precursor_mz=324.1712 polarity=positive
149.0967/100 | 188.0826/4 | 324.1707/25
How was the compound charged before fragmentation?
[M+H]+
Candidate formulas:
C11H23ClFN7O (+0.8 ppm), C10H23FN7O2P (+1.3 ppm), C19H21N3O2 (+1.7 ppm), C18H26ClNO2 (-4.0 ppm), C12H18FN9O (+6.5 ppm); 27 CHNOPSFCl formulas within 10 ppm
Which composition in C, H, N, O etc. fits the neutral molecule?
C19H21N3O2
Output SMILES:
c12ccccc1nc(N(C)Cc1cc(C)c(OC)c(C)c1)[nH]c2=O
Name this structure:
2-{[(4-methoxy-3,5-dimethylphenyl)methyl](methyl)amino}-3,4-dihydroquinazolin-4-one
Instrument:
Bruker timsTOF Pro 2
CE:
20 eV
Collision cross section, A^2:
176.4
